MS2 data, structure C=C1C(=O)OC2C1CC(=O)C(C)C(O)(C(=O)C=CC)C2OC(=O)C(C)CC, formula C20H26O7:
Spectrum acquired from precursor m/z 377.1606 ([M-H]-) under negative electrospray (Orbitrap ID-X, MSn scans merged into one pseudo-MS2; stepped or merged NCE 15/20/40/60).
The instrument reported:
377.1586 5 C20H25O7-
333.1687 4 C19H25O5-
275.0911 34 C15H15O5-
257.0807 7 C15H13O4-
231.1018 100 C14H15O3-
213.0915 13 C14H13O2-
193.0501 12 C10H9O4-
187.1125 46 C13H15O-
175.0762 17 C11H11O2-
163.0764 29 C10H11O2-
159.0451 8 C10H7O2-
151.0764 8 C9H11O2-
149.0606 9 C9H9O2-
139.0400 8 C7H7O3-
133.0295 6 C8H5O2-
117.0710 6 C9H9-
111.0450 5 C6H7O2-
107.0502 22 C7H7O-
101.0607 61 C5H9O2-
71.0501 6 C4H7O-
